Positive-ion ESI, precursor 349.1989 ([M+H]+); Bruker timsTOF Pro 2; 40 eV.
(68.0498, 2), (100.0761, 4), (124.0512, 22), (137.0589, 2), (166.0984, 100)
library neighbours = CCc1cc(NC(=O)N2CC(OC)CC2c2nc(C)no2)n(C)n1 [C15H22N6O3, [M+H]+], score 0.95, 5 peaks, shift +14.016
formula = C16H24N6O3
precursor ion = C16H25N6O3+
rdbe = 8
smiles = CCCc1cc(NC(=O)N2CC(OC)CC2c2nc(C)no2)n(C)n1
